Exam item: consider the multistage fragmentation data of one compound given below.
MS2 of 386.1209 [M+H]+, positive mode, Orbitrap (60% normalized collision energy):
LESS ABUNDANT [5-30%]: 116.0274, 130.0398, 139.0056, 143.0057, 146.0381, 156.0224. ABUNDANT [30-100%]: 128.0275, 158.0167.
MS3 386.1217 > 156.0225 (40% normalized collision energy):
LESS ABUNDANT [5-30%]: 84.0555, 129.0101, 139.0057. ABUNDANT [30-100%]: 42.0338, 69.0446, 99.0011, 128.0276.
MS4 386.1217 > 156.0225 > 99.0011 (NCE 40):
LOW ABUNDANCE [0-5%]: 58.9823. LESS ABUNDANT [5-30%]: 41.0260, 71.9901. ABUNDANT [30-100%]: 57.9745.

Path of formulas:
C16H22ClFN5OS+ -(C11H16ClFN2)-> C5H6N3OS+ -(C2H3NO)-> C3H3N2S+
Molecular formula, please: C16H21ClFN5OS. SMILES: C(Sc1nnc(C)n1NCc1c(F)cccc1Cl)C(=O)NC(C)(C)C. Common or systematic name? N-(tert-butyl)-2-({4-[(2-chloro-6-fluorobenzyl)amino]-5-methyl-4H-1,2,4-triazol-3-yl}sulfanyl)acetamide.
